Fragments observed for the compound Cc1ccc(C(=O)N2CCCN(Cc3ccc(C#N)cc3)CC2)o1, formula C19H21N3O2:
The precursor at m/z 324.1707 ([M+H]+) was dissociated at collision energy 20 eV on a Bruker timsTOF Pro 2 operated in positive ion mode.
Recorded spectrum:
{"Mz": [324.171, 166.087, 281.129, 109.029, 214.098, 242.129, 173.108, 138.056, 171.093, 127.087, 154.087, 214.134], "intensity": [100, 57, 16, 16, 11, 8, 7, 3, 3, 2, 2, 2], "label": ["C19H22N3O2+", "C9H12NO2+", "C17H17N2O2+", "C6H5O2+", "C12H12N3O+", "C14H16N3O+", "C11H13N2+", "C7H8NO2+", "C11H11N2+", "C6H11N2O+", "C8H12NO2+", "C13H16N3+"]}
Ion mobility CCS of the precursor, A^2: 181.0
